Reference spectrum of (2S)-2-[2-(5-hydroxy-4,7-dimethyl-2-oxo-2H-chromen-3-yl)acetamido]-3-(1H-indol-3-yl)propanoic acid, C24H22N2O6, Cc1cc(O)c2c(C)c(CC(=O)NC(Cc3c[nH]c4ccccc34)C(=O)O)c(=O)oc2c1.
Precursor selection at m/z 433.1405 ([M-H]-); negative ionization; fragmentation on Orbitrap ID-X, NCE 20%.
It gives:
116.0501/2
123.0446/7
149.0601/17
229.0495/31
239.0815/5
265.0969/3
389.1489/23
433.1385/100
